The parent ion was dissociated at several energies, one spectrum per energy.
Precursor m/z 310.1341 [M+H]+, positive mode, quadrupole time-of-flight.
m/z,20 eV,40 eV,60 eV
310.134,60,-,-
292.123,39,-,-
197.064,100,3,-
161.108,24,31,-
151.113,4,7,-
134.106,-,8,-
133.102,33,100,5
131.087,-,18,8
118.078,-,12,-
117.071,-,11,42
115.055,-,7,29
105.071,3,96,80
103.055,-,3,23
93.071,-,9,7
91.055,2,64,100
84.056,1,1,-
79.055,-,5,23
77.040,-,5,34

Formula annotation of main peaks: 292.123 C13H18N5OS+, 197.064 C10H13O2S+, 133.102 C10H13+, 131.087 C10H11+, 118.078 C9H10+, 117.071 C9H9+, 115.055 C9H7+, 79.055 C6H7+. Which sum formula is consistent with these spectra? C13H19N5O2S. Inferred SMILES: Cn1nnc(CNS(=O)(=O)c2ccc(C(C)(C)C)cc2)n1.
